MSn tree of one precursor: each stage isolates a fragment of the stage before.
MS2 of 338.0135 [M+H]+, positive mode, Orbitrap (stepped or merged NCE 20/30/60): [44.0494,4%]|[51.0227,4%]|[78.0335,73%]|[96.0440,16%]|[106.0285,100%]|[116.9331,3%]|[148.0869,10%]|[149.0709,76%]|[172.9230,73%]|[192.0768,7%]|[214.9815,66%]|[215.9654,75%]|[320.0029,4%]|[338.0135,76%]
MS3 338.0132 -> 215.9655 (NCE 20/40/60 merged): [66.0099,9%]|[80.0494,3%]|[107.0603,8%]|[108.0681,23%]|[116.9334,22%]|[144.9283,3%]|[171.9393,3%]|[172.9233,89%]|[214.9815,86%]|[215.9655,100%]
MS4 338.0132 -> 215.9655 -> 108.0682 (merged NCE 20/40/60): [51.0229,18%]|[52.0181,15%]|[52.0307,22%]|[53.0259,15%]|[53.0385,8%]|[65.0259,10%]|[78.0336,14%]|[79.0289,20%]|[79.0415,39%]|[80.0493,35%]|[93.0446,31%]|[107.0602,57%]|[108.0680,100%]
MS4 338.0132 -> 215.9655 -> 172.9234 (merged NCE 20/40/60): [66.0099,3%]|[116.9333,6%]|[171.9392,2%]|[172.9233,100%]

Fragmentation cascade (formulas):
C13H13BrN3O3+ -(C6H6N2O)-> C7H7BrNO2+ -(C2H5N)-> C5H2BrO2+
formula: C13H12BrN3O3
smiles: O=C(NCCNC(=O)c1ccc(Br)o1)c1cccnc1
